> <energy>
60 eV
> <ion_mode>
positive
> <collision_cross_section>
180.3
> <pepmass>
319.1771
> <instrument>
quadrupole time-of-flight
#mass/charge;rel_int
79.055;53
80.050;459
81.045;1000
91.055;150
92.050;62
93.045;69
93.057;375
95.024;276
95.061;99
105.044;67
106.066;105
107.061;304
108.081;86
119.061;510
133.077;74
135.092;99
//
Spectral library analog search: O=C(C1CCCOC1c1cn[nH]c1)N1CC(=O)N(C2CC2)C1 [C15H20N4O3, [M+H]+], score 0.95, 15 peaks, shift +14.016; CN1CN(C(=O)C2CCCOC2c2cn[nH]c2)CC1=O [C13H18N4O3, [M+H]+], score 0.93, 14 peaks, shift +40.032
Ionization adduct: [M+H]+
Enter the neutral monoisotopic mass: 318.1692
Possible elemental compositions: C8H24ClFN8O2 (+1.1 ppm), C13H23FN4O4 (-1.6 ppm), C16H22N4O3 (+2.0 ppm), C16H30O2S2 (+3.5 ppm), C11H22F4N4O2 (+6.1 ppm); 23 CHNOPSFCl formulas within 10 ppm
Which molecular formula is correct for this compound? C16H22N4O3
Interpreted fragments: 119.061 C7H7N2+, 107.061 C6H7N2+, 93.057 C6H7N+, 81.045 C4H5N2+, 80.050 C5H6N+
So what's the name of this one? 3-(cyclopropylmethyl)-1-[(2R,3R)-2-(1H-pyrazol-4-yl)oxane-3-carbonyl]imidazolidin-4-one
Suggested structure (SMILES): O=C1CN(C(=O)C2CCCOC2c2cn[nH]c2)CN1CC1CC1
